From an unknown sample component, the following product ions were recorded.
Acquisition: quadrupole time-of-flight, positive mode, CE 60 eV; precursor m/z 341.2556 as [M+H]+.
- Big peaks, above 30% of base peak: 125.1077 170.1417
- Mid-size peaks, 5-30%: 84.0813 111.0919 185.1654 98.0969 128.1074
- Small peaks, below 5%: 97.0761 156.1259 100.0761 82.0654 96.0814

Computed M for [M+H]+: 341.2556 - 1.0073 = 340.2483
The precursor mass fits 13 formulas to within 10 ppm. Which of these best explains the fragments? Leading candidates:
C10H32N10OS +0.6 ppm, 42%
C17H32N4O3 +2.6 ppm, 100%
C15H29FN8 -4.7 ppm, 70%
C11H33N8O2P +5.6 ppm, 42%
C22H32N2O -9.2 ppm, 100%
Fragment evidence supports C17H32N4O3 and C22H32N2O equally; accepted formula C17H32N4O3 at +2.6 ppm with RDBE 4.
Taking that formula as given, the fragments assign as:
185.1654 C10H21N2O+, loss of C7H12N2O2
170.1417 C9H18N2O+, loss of C8H15N2O2
156.1259 C8H16N2O+, loss of C9H17N2O2
128.1074 C7H14NO+, loss of C10H19N3O2
125.1077 C7H13N2+, loss of C10H20N2O3
111.0919 C6H11N2+, loss of C11H22N2O3
98.0969 C6H12N+, loss of C11H21N3O3
97.0761 C5H9N2+, loss of C12H24N2O3
84.0813 C5H10N+, loss of C12H23N3O3
Rough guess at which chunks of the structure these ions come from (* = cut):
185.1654 *C(C)N1CCN(CC(C)O)C(C)C1
156.1259 *N1CCN(CC(C)O)C(C)C1
125.1077 *C(C)N1CCN(*)C(C)C1
111.0919 *CN1CCN(*)CC1C
Note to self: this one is CC(=O)N1CCN(C(=O)C(C)N2CCN(CC(C)O)C(C)C2)CC1, C17H32N4O3.
A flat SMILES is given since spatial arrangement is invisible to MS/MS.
